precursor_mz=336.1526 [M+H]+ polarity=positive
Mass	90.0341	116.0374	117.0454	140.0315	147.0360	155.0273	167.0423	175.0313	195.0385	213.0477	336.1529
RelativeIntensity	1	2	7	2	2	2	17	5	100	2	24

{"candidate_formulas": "C8H21F3N7O2P (+2.0 ppm), C17H19F2N3O2 (+2.4 ppm), C22H22ClN (+3.7 ppm), C13H26N3O3PS (+6.2 ppm), C22H19F2N (-9.6 ppm); 45 CHNOPSFCl formulas within 10 ppm", "formula": "C17H19F2N3O2", "fragments": "195.0385 C9H5F2N2O+; 167.0423 C8H5F2N2+", "smiles": "O=C(c1cccc2[nH]c(C(F)F)nc12)N(CC1CCOC1)C1CC1", "instrument": "Bruker timsTOF Pro 2", "collision_energy": "20/40/60 eV combined", "ccs": "170.5"}
